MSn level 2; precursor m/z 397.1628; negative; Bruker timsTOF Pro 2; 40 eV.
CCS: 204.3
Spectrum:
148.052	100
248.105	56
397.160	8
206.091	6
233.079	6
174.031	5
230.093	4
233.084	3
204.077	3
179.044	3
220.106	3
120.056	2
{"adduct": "[M-H]-", "formula": "C19H22N6O4", "smiles": "Cc1nc(N2CCOCC2)[nH]c(=O)c1CCC(=O)Nc1ccc2[nH]c(=O)[nH]c2c1"}
